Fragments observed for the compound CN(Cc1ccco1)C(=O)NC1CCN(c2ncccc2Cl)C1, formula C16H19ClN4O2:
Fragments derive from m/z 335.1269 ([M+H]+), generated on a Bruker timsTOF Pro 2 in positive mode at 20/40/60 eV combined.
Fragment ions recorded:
Mz 81.0340; rel 45; assignment C5H5O+ / Mz 111.9953; rel 8; assignment C5H3ClN+ / Mz 112.0761; rel 8; assignment C6H10NO+ / Mz 129.0217; rel 3; assignment C5H6ClN2+ / Mz 139.0059; rel 2; assignment C6H4ClN2+ / Mz 141.0219; rel 9; assignment C6H6ClN2+ / Mz 153.0220; rel 4; assignment C7H6ClN2+ / Mz 166.0296; rel 5 / Mz 179.0374; rel 8; assignment C9H8ClN2+ / Mz 181.0528; rel 23; assignment C9H10ClN2+ / Mz 196.0642; rel 3; assignment C9H11ClN3+ / Mz 224.0590; rel 100; assignment C10H11ClN3O+ / Mz 335.1272; rel 10; assignment C16H20ClN4O2+
